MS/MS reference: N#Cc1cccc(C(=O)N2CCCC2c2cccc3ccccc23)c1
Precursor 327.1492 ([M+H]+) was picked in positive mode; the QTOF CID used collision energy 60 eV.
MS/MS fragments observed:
75.0230, 0.06; 102.0340, 1.00; 115.0546, 0.07; 130.0290, 0.42; 130.0405, 0.11
141.0703, 0.20; 153.0698, 0.07; 165.0702, 0.82
Collision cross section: 174.1
